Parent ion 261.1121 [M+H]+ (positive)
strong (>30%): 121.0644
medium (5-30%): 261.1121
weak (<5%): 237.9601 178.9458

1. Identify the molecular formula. C15H16O4
2. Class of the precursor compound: Phenylpropanoids and polyketides > Kavalactones
3. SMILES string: c1(OC)cc(CCc2ccc(OC)cc2)oc(=O)c1
4. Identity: 7,8-Dihydroyangonin
5. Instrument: Orbitrap ID-X
6. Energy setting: 20% (normalized)
